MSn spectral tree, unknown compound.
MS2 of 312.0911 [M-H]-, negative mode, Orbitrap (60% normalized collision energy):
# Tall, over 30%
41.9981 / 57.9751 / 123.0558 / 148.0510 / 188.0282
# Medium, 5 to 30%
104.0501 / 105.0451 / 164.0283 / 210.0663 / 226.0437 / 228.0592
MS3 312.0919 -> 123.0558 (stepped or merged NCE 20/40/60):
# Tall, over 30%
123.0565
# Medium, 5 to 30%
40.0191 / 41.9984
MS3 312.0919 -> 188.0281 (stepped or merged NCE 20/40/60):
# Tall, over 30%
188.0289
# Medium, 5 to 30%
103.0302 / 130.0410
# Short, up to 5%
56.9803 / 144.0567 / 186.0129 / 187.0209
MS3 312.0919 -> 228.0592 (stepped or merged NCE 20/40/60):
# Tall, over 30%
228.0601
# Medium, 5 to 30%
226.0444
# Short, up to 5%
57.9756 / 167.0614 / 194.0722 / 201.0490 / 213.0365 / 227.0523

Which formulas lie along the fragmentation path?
C15H14N5OS- -(C9H7N3S)-> C6H7N2O-
C15H14N5OS- -(C6H8N2O)-> C9H6N3S-
formula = C15H15N5OS
smiles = Cc1nc2c(c(=O)[nH]1)CN(c1ncnc3sc(C)c(C)c13)C2
